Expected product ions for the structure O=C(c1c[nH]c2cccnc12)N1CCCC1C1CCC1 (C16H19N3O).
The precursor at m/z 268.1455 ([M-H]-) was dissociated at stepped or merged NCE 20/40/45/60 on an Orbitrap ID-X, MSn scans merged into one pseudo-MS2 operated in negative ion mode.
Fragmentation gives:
268.1455, 795 C16H18N3O-
240.1142, 1000 C14H14N3O-
145.0407, 267 C8H5N2O-
144.0329, 99 C8H4N2O-
143.0250, 41 C8H3N2O-
117.0459, 479 C7H5N2-
116.0381, 111 C7H4N2-
